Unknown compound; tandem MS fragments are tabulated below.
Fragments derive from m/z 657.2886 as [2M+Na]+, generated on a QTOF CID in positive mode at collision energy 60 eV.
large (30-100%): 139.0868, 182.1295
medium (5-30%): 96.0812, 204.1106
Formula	C15H19N5O3
Smiles	O=C1NCCN1C1CCN(Cc2nc(-c3ccoc3)no2)CC1
